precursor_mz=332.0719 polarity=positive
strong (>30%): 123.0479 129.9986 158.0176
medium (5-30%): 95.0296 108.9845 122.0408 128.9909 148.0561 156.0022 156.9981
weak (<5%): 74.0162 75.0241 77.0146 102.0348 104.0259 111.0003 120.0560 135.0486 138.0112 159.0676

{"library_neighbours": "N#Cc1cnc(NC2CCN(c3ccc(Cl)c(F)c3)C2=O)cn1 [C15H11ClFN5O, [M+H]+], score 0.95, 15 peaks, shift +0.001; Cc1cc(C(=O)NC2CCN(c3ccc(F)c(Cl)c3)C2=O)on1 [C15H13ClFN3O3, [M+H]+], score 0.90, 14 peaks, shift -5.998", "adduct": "[M+H]+", "formula": "C15H11ClFN5O", "fragments": "158.0176 C7H6ClFN+; 129.9986 C6H4ClF+; 123.0479 C7H6FN+", "smiles": "N#Cc1cnc(NC2CCN(c3ccc(F)c(Cl)c3)C2=O)cn1", "name": "5-{[1-(3-chloro-4-fluorophenyl)-2-oxopyrrolidin-3-yl]amino}pyrazine-2-carbonitrile", "instrument": "Bruker timsTOF Pro 2", "collision_energy": "60 eV", "ccs": "181.1"}
